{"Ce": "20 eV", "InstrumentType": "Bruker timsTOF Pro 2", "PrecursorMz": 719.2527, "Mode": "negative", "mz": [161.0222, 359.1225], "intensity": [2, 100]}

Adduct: [2M-H]-
Formula: C16H19F3N2O4
Fragments: 359.1225 C16H18F3N2O4-
Name: 1-[({2-[4-(trifluoromethyl)phenoxy]ethyl}carbamoyl)methyl]pyrrolidine-2-carboxylic acid
Smiles: N1(CC(=O)NCCOc2ccc(C(F)(F)F)cc2)CCCC1C(=O)O
